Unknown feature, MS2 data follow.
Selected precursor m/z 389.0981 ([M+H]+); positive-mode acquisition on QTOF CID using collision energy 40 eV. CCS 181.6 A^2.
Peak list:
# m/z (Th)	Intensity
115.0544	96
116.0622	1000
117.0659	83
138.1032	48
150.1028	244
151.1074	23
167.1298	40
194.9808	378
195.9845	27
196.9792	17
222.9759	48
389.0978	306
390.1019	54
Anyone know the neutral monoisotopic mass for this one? 388.0899. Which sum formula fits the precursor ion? C18H22BrN4O+. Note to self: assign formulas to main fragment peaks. 194.9808 C9H8Br+; 150.1028 C8H12N3+; 116.0622 C9H8+. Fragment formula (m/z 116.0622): C9H8+. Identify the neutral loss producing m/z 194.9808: C9H14N4O. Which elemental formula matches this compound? C18H21BrN4O. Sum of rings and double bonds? 10. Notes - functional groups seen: amide; benzene ring; aryl bromide. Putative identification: 1-(2-bromophenyl)-N-({5H,6H,7H,8H,9H-[1,2,4]triazolo[4,3-a]azepin-3-yl}methyl)cyclopropane-1-carboxamide. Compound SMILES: O=C(NCc1nnc2n1CCCCC2)C1(c2ccccc2Br)CC1.
